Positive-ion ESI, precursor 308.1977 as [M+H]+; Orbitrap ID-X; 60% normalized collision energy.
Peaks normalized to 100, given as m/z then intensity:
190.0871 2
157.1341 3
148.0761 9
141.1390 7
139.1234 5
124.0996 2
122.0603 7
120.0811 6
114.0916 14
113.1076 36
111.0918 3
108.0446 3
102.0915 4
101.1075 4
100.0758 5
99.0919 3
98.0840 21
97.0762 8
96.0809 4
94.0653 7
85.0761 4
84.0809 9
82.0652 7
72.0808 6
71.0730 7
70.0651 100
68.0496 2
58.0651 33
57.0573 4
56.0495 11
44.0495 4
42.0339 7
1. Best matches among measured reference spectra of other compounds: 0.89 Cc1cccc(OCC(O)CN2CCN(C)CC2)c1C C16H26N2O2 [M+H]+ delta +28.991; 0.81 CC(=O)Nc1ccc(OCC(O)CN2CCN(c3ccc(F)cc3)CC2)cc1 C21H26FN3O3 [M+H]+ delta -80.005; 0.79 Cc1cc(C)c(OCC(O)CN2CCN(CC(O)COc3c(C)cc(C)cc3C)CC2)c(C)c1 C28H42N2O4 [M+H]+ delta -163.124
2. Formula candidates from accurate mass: C13H26FN3O4 (-1.0 ppm), C14H30NO4P (-2.7 ppm), C16H25N3O3 (+2.7 ppm), C15H30ClNO3 (-3.2 ppm), C14H27F2N3S (+3.4 ppm); 6 CHNOPSFCl formulas within 5 ppm
3. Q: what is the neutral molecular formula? C16H25N3O3
4. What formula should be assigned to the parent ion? C16H26N3O3+
5. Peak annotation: 114.0916 C6H12NO+, 113.1076 C6H13N2+, 98.0840 C5H10N2+, 70.0651 C4H8N+, 58.0651 C3H8N+
6. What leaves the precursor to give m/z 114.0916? C10H14N2O2
7. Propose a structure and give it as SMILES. CC(=O)Nc1ccc(OCC(O)CN2CCN(C)CC2)cc1
